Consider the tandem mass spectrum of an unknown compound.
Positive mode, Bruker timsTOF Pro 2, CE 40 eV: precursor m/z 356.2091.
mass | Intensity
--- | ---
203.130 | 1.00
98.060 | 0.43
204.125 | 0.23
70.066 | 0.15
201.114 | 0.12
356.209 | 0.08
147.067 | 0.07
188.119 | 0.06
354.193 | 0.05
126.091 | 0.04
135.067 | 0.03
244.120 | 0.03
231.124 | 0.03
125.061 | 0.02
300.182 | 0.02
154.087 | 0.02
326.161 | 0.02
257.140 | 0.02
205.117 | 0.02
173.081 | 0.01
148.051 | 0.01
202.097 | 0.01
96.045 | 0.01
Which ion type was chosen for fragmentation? [M+H]+. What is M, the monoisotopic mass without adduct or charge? 355.2008. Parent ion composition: C19H26N5O2+. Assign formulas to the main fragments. 203.130 C11H15N4+; 201.114 C11H13N4+; 147.067 C7H7N4+; 126.091 C7H12NO+; 98.060 C5H8NO+; 70.066 C4H8N+. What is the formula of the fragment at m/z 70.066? C4H8N+. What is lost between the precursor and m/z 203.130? C8H11NO2. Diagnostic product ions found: 70.066 = pyrrolinium (proline/pyrrolidine immonium). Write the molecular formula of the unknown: C19H25N5O2. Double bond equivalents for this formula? 10. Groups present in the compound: amide; pyridine; piperidine; pyrrolidine. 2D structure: CCC(=O)N1CCC(c2nc(-c3ccc(N4CCCCC4)nc3)no2)C1.
